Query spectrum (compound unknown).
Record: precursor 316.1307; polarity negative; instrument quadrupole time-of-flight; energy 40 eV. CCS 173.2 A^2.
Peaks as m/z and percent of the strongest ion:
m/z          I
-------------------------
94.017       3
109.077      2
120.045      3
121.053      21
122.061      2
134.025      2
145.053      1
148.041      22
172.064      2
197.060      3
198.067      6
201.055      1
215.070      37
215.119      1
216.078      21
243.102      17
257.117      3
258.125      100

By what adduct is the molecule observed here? [M-H]-. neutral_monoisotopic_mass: 317.1376. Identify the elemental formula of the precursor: C16H18N3O4-. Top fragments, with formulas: 258.125 C14H16N3O2-, 148.041 C8H6NO2-, 121.053 C7H7NO-. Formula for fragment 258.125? C14H16N3O2-. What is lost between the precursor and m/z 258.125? C2H2O2. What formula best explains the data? C16H19N3O4. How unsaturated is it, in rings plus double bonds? 9. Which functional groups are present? carboxylic acid; amide; benzene ring; pyrazole. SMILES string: Cc1cc(OCC(=O)O)ccc1NC(=O)c1ccn(C(C)C)n1. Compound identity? 2-{3-methyl-4-[1-(propan-2-yl)-1H-pyrazole-3-amido]phenoxy}acetic acid.
